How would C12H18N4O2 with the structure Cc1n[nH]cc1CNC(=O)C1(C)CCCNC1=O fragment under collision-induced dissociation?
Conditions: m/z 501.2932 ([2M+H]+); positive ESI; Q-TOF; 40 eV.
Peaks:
95.061 (999, C5H7N2+), 96.057 (31, C4H6N3+), 140.070 (33, C7H10NO2+), 157.098 (320, C7H13N2O2+), 169.097 (184, C8H13N2O2+)
